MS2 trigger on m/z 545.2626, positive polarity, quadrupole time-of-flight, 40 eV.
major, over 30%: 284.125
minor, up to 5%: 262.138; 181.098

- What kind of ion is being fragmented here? [2M+Na]+
- Top-ranked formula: C15H19NO3
- Write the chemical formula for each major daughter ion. 284.125 C15H19NNaO3+
- What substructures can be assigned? carboxylic acid; amide; benzene ring; pyrrolidine
- Predicted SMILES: Cc1ccc(C(=O)N2CCC(C)(C(=O)O)C2)cc1C
- Title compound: 1-(3,4-dimethylbenzoyl)-3-methylpyrrolidine-3-carboxylic acid
